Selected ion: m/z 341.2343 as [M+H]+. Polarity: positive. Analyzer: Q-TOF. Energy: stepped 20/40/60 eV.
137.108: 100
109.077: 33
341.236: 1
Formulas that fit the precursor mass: C20H28N4O (+2.1 ppm), C19H33ClN2O (-3.3 ppm), C15H28F4N4 (+5.9 ppm); 20 CHNOPSFCl formulas within 10 ppm
Which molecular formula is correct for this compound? C20H28N4O
What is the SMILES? CCn1nc(C)c(CN2CCCC(C(=O)Nc3ccccc3)C2)c1C
